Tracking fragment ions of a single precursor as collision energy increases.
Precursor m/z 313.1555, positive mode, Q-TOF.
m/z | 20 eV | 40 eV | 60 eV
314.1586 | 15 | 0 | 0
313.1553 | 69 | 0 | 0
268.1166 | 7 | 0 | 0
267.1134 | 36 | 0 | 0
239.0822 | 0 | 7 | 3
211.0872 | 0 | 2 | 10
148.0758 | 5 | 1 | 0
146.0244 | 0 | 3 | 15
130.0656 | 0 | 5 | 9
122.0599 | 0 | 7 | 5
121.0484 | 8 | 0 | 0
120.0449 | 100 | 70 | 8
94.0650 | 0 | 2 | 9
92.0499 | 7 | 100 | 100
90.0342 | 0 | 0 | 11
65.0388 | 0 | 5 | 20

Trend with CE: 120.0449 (C7H6NO+) dominant early, 92.0499 (C6H6N+) dominant late.
{"adduct": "[M+H]+", "formula": "C18H20N2O3", "smiles": "CCOC(=O)c1ccccc1N(CC)C(=O)c1cncc(C)c1", "name": "ethyl 2-(N-ethyl-5-methylpyridine-3-amido)benzoate"}
